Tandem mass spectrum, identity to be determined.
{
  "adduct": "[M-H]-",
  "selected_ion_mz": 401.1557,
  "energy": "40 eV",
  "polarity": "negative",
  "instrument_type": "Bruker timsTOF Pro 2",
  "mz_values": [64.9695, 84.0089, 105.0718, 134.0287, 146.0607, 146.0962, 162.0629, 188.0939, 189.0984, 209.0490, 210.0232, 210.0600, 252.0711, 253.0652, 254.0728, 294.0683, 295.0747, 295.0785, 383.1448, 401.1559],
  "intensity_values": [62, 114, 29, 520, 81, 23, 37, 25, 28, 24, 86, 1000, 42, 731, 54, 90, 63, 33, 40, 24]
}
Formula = C21H26N2O4S
Groups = amide; alcohol; sulfonamide; benzene ring
Name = 3-[(cyclopropylmethyl)sulfamoyl]-N-[1-hydroxy-3-(2-methylphenyl)propan-2-yl]benzamide
Smiles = Cc1ccccc1CC(CO)NC(=O)c1cccc(S(=O)(=O)NCC2CC2)c1
